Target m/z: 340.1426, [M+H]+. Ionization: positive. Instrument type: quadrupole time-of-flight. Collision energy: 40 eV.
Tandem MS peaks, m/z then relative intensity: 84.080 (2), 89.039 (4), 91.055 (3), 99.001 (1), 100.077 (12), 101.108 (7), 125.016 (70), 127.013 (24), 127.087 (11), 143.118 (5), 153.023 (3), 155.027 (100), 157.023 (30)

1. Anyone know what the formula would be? C16H22ClN3O3
2. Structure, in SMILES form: COc1cc(Cl)ccc1CNC(=O)N1CCCN(C(C)=O)CC1
